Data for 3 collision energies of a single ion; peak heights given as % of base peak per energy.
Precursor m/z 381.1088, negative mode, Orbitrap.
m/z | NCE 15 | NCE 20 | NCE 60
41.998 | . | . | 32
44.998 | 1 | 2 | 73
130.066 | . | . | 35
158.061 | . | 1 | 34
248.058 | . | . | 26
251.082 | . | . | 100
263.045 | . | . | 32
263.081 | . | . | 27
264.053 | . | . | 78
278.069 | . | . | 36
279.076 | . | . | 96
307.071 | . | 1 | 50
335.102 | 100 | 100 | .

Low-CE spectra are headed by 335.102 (C19H15N2O4-); high-CE spectra are headed by 251.082 (C15H11N2O2-).
Question: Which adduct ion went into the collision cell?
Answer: [M+HCOO]-
Question: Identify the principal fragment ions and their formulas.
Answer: 335.102 C19H15N2O4-; 307.071 C17H11N2O4-; 279.076 C16H11N2O3-; 263.081 C16H11N2O2-; 263.045 C15H7N2O3-; 251.082 C15H11N2O2-; 158.061 C10H8NO-; 130.066 C9H8N-
Question: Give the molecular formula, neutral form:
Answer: C19H16N2O4
Question: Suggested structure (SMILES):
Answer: c1(C(=O)Nc2ccc3c(c2)OCCO3)cn(C)c(=O)c2ccccc12
Question: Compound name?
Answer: CeMMEC1
